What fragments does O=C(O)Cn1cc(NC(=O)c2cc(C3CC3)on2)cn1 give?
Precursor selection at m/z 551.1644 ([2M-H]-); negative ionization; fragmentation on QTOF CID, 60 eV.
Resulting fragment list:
+++ (>30%) | 94.040 [C4H4N3-] 107.013 [C6H3O2-] 108.045 [C6H6NO-] 204.079
